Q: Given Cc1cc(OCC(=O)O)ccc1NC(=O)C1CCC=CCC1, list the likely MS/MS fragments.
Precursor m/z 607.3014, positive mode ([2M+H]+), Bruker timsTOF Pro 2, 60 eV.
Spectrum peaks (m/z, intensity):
95.087 71 C7H11+
180.066 100 C9H10NO3+
304.155 90 C17H22NO4+
CCS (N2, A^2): 242.1
